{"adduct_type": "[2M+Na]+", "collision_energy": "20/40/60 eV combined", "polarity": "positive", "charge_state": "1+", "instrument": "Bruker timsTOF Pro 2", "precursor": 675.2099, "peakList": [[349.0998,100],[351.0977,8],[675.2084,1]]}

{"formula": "C15H19FN2O3S"}
